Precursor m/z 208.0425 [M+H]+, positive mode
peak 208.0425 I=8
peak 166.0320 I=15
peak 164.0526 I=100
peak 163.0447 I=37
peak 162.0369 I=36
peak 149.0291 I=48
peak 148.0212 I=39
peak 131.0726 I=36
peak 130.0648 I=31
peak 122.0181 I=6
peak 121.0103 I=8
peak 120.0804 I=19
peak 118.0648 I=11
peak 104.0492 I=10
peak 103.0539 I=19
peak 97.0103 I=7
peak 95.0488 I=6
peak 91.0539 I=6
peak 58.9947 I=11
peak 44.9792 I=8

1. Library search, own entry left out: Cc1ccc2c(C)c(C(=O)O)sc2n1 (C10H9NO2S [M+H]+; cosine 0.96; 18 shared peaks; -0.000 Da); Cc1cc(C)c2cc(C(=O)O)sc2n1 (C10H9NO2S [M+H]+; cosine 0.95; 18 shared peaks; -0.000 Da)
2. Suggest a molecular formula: C10H9NO2S
3. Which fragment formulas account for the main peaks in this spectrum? 166.0320 C8H8NOS+, 164.0526 C9H10NS+, 163.0447 C9H9NS+, 162.0369 C9H8NS+, 149.0291 C8H7NS+, 148.0212 C8H6NS+
4. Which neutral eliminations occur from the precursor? CO2 (carbon dioxide) to 164.0526; CH2O2 (formic acid (or H2O + CO)) to 162.0369
5. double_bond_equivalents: 7
6. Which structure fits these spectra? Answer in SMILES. Cc1ccnc2sc(C(=O)O)c(C)c12
7. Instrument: Orbitrap ID-X
8. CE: NCE 60%
